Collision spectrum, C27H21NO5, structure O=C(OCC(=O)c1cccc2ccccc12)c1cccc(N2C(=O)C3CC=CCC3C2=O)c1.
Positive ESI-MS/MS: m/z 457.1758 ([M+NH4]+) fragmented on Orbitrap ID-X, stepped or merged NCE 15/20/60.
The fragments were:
> MZ:254.0810; ab:100; id:C15H12NO3+
> MZ:170.0593; ab:20; id:C11H8NO+
> MZ:440.1502; ab:10
> MZ:226.0856; ab:5; id:C14H12NO2+
> MZ:172.0387; ab:5; id:C10H6NO2+
> MZ:200.0335; ab:4; id:C11H6NO3+
> MZ:132.0436; ab:4; id:C8H6NO+
